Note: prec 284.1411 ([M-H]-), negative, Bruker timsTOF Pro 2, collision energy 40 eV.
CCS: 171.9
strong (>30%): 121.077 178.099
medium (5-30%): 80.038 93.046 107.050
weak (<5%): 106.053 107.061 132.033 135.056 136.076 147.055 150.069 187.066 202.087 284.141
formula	C16H19N3O2
groups	amide, phenol, benzene ring, imidazole
smiles	CN(Cc1cccc(O)c1)C(=O)C1CCc2cncn2C1
